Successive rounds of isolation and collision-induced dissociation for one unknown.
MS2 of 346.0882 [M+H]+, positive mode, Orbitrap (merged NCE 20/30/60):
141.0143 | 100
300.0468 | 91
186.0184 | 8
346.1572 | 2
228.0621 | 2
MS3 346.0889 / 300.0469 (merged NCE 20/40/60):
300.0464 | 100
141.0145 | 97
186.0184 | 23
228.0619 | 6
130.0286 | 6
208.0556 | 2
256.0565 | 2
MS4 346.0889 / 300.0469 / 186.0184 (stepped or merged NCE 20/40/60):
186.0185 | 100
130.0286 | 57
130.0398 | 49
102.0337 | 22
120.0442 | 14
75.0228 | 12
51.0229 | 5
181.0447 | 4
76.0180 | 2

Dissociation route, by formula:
C18H14F2NO4+, minus C2H6O gives C16H8F2NO3+, minus C6H4F2 gives C10H4NO3+
Q: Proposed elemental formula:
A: C18H13F2NO4
Q: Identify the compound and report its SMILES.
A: CCOC(=O)c1oc2ccccc2c1NC(=O)c1c(F)cccc1F
